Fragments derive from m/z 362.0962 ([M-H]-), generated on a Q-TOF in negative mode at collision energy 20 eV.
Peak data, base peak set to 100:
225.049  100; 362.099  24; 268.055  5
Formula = C20H17N3O2S
Smiles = C(Cc1ccco1)NC(=O)c1cn(-c2ccccc2)nc1-c1cccs1
